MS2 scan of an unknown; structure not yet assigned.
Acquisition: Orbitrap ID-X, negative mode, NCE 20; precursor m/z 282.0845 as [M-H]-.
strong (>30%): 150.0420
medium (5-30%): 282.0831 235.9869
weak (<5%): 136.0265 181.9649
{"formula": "C10H13N5O5", "smiles": "Nc1[nH]c(=O)nc2c1ncn2C1OC(CO)C(O)C1O", "name": "isoguanosine"}
